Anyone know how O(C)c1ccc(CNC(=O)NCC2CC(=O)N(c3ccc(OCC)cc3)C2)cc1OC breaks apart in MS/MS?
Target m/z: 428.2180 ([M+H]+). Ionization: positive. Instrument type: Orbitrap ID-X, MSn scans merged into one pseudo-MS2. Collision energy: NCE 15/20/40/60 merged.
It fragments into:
51.0229 23
55.0178 5
77.0385 22
78.0463 14
79.0541 18
80.0619 6
89.0384 10
90.0463 9
91.0541 9
95.0490 15
105.0334 23
106.0412 7
107.0490 63
108.0568 10
135.0439 23
151.0753 100
